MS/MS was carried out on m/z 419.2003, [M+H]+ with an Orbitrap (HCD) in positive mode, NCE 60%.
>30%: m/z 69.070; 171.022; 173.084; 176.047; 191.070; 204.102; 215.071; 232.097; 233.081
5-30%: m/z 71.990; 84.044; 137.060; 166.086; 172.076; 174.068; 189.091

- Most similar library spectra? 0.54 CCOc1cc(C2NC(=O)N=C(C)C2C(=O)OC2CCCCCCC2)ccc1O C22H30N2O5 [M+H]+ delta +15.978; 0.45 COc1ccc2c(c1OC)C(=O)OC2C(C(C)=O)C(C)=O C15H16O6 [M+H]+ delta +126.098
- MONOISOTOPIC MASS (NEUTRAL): 418.1926
- Possible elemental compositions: C22H30N2O4S (+0.9 ppm), C22H28ClFN4O (-1.3 ppm), C23H26N6S (-2.3 ppm), C17H25F3N6O3 (-2.4 ppm); 64 CHNOPSFCl formulas within 5 ppm
- From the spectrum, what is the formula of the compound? C22H30N2O4S
- Which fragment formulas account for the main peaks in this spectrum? 215.071 C13H11O3+, 173.084 C11H11NO+, 69.070 C5H9+
- Fingerprint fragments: 69.070 = prenyl cation
- Predicted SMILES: COc1ccc(OC)c(C2NC(=S)NC(C)=C2C(=O)OC2CCC(C)C(C)C2)c1
